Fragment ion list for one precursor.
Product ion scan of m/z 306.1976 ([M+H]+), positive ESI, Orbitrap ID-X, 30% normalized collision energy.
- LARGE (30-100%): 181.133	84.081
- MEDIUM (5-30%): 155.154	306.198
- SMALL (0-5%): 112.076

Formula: C17H24FN3O
Report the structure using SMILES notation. Cc1c(F)cccc1NC(=O)N1CCC(CN2CCCC2)C1
